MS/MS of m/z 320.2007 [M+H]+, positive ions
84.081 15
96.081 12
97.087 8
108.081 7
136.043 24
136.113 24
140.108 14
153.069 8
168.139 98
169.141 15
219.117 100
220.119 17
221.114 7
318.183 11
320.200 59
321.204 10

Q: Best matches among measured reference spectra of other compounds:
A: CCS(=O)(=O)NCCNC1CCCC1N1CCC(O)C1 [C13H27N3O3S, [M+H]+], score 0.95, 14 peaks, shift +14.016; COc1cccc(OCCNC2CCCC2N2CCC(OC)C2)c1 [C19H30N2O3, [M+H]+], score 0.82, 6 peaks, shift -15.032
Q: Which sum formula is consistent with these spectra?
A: C14H29N3O3S
Q: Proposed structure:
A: CCS(=O)(=O)NCCNC1CCCC1N1CCC(OC)C1
Q: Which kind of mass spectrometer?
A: Bruker timsTOF Pro 2
Q: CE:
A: 20/40/60 eV combined
Q: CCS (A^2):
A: 168.2
